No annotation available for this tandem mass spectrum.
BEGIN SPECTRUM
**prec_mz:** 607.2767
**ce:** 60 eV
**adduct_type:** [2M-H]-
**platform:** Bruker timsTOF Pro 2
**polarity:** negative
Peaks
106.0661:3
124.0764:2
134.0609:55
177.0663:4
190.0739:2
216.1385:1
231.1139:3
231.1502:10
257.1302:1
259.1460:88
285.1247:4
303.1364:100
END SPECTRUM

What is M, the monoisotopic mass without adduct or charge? 304.1423
Formula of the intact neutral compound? C16H20N2O4
Connectivity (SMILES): O=C(O)CC1CCN(C(=O)c2cc(C3CC3)[nH]c(=O)c2)CC1
